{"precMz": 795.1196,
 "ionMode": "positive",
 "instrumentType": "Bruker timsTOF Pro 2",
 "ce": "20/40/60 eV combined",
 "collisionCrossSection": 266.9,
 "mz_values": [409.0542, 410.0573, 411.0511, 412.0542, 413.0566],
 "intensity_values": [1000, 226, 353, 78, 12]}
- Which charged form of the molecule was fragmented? [2M+Na]+
- Molecular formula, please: C17H14ClF3N2O3
